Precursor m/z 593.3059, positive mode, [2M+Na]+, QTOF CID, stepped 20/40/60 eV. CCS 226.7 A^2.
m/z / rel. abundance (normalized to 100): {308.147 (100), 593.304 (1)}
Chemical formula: C14H23NO5. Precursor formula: C28H46N2NaO10+.
